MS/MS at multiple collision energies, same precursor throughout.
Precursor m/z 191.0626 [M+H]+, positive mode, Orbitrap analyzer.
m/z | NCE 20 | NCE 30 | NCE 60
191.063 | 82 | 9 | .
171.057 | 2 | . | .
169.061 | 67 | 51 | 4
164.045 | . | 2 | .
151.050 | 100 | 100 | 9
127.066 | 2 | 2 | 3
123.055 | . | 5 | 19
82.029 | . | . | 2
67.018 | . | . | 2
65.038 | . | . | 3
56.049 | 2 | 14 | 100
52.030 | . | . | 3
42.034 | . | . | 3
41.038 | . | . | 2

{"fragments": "151.050 C7H7N2O2+; 123.055 C6H7N2O+", "formula": "C7H8F2N2O2", "smiles": "Cc1c(C(=O)O)c(C(F)F)nn1C"}
